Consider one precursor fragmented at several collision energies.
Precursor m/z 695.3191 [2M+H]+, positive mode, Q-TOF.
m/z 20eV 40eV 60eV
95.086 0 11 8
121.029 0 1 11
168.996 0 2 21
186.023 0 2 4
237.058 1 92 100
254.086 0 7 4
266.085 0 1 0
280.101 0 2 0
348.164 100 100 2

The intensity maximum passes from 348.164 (C19H26NO3S+) at low energy to 237.058 (C12H13O3S+) at high energy.
Question: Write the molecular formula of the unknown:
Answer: C19H25NO3S
Question: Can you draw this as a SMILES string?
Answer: O=C(NCC1(C2CC2)CC1)c1ccc(S(=O)(=O)C2CCCC2)cc1
Question: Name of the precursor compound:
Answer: N-({[1,1'-bi(cyclopropane)]-1-yl}methyl)-4-(cyclopentanesulfonyl)benzamide
